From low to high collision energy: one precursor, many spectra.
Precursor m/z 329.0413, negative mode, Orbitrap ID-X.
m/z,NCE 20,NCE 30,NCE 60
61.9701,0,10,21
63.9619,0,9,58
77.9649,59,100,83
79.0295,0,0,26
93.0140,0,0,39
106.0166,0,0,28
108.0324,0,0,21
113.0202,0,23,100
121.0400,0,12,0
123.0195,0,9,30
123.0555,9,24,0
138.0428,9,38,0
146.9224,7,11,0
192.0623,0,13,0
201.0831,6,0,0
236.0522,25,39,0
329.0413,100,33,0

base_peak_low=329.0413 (C13H11F2N2O4S-); base_peak_high=113.0202 (C6H3F2-)
Question: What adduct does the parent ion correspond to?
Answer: [M-H]-
Question: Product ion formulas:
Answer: 236.0522 C12H8F2NO2-; 192.0623 C11H8F2N-; 138.0428 C6H6N2O2-; 123.0555 C6H7N2O-; 121.0400 C6H5N2O-; 113.0202 C6H3F2-; 108.0324 C5H4N2O-; 93.0140 C6H2F-
Question: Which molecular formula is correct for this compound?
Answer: C13H12F2N2O4S
Question: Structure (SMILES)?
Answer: CC1=NS(=O)(=O)N(C)C=C1C(=O)OCc1cc(F)ccc1F
Question: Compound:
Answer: 2,5-DIFLUOROBENZYL 2,5-DIMETHYL-2H-1,2,6-THIADIAZINE-4-CARBOXYLATE 1,1-DIOXIDE
